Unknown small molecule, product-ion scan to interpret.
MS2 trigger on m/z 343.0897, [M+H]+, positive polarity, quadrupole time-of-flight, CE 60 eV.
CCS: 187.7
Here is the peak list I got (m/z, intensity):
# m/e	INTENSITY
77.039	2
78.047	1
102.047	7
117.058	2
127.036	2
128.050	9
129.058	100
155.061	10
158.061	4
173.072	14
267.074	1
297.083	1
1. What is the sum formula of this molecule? C18H12F2N2O3
2. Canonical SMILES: O=C(NC(C(=O)O)c1ccc(F)c(F)c1)c1ccc2ncccc2c1
